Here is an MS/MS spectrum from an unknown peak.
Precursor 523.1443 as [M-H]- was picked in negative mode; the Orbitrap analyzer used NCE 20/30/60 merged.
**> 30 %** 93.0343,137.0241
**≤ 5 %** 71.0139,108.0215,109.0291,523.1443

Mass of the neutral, [M-H]- basis: 523.1443 + 1.0073 = 524.1516 Da
Accurate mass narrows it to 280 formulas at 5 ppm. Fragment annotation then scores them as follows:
C25H29FO9S -0.1 ppm, 100%
C21H20N10O7 -0.1 ppm, 100%
C19H28F4O12 -0.2 ppm, 100%
C24H28O13 -2.7 ppm, 100%
Parsimony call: C24H28O13 (-2.7 ppm, RDBE 11) beats C21H20N10O7, which covers the fragments equally but needs more heteroatom kinds.
Interpreting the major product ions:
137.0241 C7H5O3-, loss of C17H22O10
93.0343 C6H5O-, loss of C18H22O12
Which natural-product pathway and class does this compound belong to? Terpenoids / Meroterpenoids / Meromonoterpenoids
Output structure O=C(OCC1(O)COC(OC2C(Oc3ccc(O)cc3)OC(CO)C(O)C2O)C1O)c1ccc(O)cc1, formula C24H28O13.
